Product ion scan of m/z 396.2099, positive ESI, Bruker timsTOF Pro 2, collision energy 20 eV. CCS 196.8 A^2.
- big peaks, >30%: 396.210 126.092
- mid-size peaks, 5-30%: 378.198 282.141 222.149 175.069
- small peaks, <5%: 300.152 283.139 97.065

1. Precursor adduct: [M+H]+
2. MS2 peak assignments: 378.198 C20H26F2N3O2+; 282.141 C14H18F2N3O+; 222.149 C13H20NO2+; 175.069 C7H9F2N2O+; 126.092 C7H12NO+
3. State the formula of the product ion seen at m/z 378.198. C20H26F2N3O2+
4. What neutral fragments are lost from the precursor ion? H2O (water) to 378.198
5. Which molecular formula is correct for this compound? C20H27F2N3O3
6. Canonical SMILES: O=C(Nc1cccc(OCC(F)F)n1)C1CCC(NC(=O)C2CCCC2)CC1
